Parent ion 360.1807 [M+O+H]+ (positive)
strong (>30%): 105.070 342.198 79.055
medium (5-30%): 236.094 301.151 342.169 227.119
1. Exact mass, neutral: 343.1797
2. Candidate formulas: C12H29N3O6S (+2.3 ppm), C21H21N5 (-3.5 ppm), C12H30ClN5O2S (-6.9 ppm), C10H24ClF2N9 (-7.6 ppm); 37 CHNOPSFCl formulas within 10 ppm
3. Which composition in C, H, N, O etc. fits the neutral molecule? C21H21N5
4. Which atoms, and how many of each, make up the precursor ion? C21H22N5O+
5. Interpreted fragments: 236.094 C13H10N5+; 105.070 C8H9+; 79.055 C6H7+
6. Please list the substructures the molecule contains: nitrile, benzene ring, pyridine, imidazole
7. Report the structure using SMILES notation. Cc1cc(C#N)cc(N2CCc3c(ncn3CCc3ccccc3)C2)n1
8. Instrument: Bruker timsTOF Pro 2
9. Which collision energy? 40 eV
10. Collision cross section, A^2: 187.6
